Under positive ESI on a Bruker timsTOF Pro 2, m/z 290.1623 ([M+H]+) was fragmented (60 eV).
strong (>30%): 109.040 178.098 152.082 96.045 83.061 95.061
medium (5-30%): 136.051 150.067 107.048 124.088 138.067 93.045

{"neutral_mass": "289.1539", "precursor_ion": "C14H20N5O2+", "fragments": "178.098 C9H12N3O+, 152.082 C7H10N3O+, 150.067 C7H8N3O+, 136.051 C6H6N3O+, 109.040 C5H5N2O+, 96.045 C5H6NO+, 95.061 C5H7N2+, 83.061 C4H7N2+", "formula": "C14H19N5O2", "rdbe": "8", "groups": "methoxy; tertiary amine; piperazine; pyrimidine", "smiles": "COc1ccnc(N2CCN(Cc3cc(C)on3)CC2)n1"}
